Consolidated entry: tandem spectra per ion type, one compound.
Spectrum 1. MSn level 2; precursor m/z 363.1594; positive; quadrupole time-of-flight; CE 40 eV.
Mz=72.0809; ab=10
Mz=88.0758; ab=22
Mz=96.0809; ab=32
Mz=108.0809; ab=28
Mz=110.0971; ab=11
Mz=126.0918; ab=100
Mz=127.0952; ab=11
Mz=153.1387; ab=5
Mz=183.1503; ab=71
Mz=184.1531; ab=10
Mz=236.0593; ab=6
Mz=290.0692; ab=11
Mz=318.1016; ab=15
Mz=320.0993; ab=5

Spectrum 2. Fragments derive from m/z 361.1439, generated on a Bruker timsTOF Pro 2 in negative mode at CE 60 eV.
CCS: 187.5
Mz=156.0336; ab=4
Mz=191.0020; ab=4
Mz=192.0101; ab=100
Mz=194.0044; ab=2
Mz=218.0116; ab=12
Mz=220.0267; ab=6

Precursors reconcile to 362.1521 from 363.1594 as [M+H]+, 362.1512 from 361.1439 as [M-H]-.
{"formula": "C18H23ClN4O2", "fragments": "from the [M-H]- precursor, 220.0267 C10H7ClN3O-; 218.0116 C10H5ClN3O-; 191.0020 C9H4ClN2O-", "smiles": "CCN1CCC2OCCN(Cc3nc4ccc(Cl)cc4c(=O)[nH]3)C2C1"}
